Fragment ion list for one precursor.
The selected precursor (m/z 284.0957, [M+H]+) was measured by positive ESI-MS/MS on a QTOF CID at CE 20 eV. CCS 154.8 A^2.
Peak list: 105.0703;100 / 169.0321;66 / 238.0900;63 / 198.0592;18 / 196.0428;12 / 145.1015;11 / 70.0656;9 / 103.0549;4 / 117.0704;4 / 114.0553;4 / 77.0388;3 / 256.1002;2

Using [M+H]+, the arithmetic 284.0957 - 1.0073 gives 283.0884 Da for M.
Elemental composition C13H17NO4S (+2.1 ppm, RDBE 6), picked from 27 formulas within 10 ppm.
Here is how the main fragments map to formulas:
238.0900 C12H16NO2S+, loss of formic acid (or H2O + CO) (CH2O2)
198.0592 C9H12NO2S+, loss of C4H6O2
196.0428 C9H10NO2S+, loss of C4H8O2
169.0321 C8H9O2S+, loss of C5H9NO2
105.0703 C8H9+, loss of C5H9NO4S
Suggested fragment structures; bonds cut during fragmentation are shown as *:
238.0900 *CN(CC=C)S(=O)(=O)c1ccccc1CC
169.0321 *S(=O)(=O)c1ccccc1CC
105.0703 *c1ccccc1CC
In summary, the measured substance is C=CCN(CC(=O)O)S(=O)(=O)c1ccccc1CC, of composition C13H17NO4S.
